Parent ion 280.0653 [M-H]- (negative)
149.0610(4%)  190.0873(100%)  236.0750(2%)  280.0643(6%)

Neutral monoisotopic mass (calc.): 281.0722. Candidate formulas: C12H13FN3O2P (-1.3 ppm), C13H15NO4S (+1.4 ppm), C6H10ClF2N9 (+3.6 ppm), C10H13F2NO6 (+5.3 ppm), C11H12FN5OS (-7.4 ppm); 31 CHNOPSFCl formulas within 10 ppm. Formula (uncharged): C13H15NO4S. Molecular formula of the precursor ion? C13H14NO4S-. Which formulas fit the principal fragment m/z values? 190.0873 C11H12NO2-. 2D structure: O=C(O)C1(NC(=O)c2cccc(OC)c2)CCSC1. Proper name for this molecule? 3-(3-methoxybenzamido)thiolane-3-carboxylic acid. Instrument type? Bruker timsTOF Pro 2. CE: 20 eV. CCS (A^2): 167.5.
